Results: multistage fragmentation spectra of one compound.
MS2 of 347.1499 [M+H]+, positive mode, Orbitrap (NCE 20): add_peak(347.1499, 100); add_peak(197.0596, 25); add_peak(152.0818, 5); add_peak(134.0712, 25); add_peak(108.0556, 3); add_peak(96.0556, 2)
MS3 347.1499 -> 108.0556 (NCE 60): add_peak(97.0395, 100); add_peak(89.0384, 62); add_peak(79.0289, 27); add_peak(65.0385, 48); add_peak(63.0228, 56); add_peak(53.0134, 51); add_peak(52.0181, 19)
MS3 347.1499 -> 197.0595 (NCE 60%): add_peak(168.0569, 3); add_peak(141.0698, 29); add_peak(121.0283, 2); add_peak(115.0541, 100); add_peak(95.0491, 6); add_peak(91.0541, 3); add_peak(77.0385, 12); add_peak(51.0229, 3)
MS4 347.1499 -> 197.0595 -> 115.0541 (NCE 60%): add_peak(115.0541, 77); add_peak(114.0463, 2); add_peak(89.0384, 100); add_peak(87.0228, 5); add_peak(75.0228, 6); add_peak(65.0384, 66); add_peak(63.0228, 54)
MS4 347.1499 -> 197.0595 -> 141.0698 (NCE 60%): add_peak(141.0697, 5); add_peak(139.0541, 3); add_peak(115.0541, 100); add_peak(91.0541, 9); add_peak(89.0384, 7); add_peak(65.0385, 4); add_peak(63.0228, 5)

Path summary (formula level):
C20H19N4O2+ -(C15H13NO2)-> C5H6N3+
C20H19N4O2+ -(C7H10N4)-> C13H9O2+ -(C2O2)-> C11H9+
{"formula": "C20H18N4O2", "smiles": "O=C(c1ccc(Oc2ccccc2)cc1)N1CC(Nc2ncccn2)C1"}
